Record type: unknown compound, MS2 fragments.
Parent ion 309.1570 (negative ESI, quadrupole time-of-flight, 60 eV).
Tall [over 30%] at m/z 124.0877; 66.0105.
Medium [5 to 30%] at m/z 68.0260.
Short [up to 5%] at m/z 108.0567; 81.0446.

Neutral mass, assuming [M-H]-: 309.1570 + 1.0073 = 310.1643 Da.
10 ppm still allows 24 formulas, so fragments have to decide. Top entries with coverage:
C14H22N4O4 +0.6 ppm, 100%
C15H18N8 -3.8 ppm, 100%
C10H18N10O2 +9.2 ppm, 100%
The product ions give C14H22N4O4 and C15H18N8 the same support; formula: C14H22N4O4 (+0.6 ppm, RDBE 6).
Interpretation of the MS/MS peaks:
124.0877 C6H10N3-, loss of C8H11NO4
68.0260 C2H2N3-, loss of C12H19NO4
66.0105 C2N3-, loss of C12H21NO4
Substructure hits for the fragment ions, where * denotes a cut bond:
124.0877 *c1ncn(C(C)(C)C)n1
68.0260 *c1ncn(*)n1
66.0105 *c1ncn(*)n1
Best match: CC(C)(C)n1cnc(C(=O)NC2(CC(=O)O)CCCOC2)n1 [C14H22N4O4]
